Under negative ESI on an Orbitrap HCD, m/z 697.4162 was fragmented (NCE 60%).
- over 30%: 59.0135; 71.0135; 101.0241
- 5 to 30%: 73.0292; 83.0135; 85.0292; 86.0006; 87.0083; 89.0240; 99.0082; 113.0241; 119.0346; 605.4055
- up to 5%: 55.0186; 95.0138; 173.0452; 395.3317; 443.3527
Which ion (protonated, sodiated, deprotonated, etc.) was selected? [M+HCOO]-. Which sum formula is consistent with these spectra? C36H60O10. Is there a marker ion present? 113.0241 = hexuronic-acid or hexose ring fragment; 59.0135 = acetate or sugar cross-ring ion. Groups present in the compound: carboxylic acid; alcohol; glycoside; steroid-type tetracycle. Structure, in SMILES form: CC(O)(C(=O)O)C1CCC2(C)C1CCC1(C)C2CCC2C3(C)CCC(O)C(C)(COC4OC(CO)C(O)C(O)C4O)C3CCC21C. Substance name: Fumihopaside A. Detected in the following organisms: Aspergillus fumigatus.
